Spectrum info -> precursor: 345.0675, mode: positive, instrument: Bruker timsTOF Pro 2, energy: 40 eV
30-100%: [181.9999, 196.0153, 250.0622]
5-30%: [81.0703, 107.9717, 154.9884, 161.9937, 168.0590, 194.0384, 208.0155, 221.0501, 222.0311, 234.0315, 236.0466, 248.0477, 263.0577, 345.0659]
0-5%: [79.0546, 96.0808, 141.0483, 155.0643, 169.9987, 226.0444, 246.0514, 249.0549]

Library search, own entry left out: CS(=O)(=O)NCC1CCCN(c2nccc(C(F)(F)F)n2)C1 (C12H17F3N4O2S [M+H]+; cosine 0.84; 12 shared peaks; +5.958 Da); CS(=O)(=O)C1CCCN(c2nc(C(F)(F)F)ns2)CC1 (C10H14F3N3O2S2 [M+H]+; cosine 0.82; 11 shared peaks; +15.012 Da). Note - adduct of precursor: [M+H]+. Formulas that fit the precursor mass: C13H14F5O3P (+0.4 ppm), C12H19ClF2N2OS2 (+2.0 ppm), C7H12Cl2F2N10 (+3.1 ppm), C10H15F3N4O2S2 (+4.0 ppm); 123 CHNOPSFCl formulas within 10 ppm. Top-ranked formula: C10H15F3N4O2S2. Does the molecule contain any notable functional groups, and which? sulfonamide; piperidine; trifluoromethyl. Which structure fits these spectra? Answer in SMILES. CS(=O)(=O)NCC1CCCN(c2nc(C(F)(F)F)ns2)C1. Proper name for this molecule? N-({1-[3-(trifluoromethyl)-1,2,4-thiadiazol-5-yl]piperidin-3-yl}methyl)methanesulfonamide.
